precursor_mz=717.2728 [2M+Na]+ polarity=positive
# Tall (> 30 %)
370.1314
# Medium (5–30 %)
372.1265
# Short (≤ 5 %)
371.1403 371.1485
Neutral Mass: 347.1416
Formula: C16H21N5O2S
Smiles: CCn1c(SCc2ccc(C(N)=O)cc2)nnc1N1CCOCC1
Instrument: Bruker timsTOF Pro 2
Collision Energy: 40 eV
Ccs: 254.1
